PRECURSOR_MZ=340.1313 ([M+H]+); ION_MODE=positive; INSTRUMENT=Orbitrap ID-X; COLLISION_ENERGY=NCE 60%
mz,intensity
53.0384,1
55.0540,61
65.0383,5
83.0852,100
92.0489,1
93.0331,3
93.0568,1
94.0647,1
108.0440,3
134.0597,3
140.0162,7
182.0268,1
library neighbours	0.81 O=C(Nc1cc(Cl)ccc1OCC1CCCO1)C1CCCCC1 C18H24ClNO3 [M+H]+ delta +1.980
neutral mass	339.1253
formula	C15H21N3O4S
groups	amide; sulfonamide; benzene ring
name	N-(4-{[2-(cyclohexylcarbonyl)hydrazino]sulfonyl}phenyl)acetamide
smiles	CC(=O)Nc1ccc(S(=O)(=O)NNC(=O)C2CCCCC2)cc1
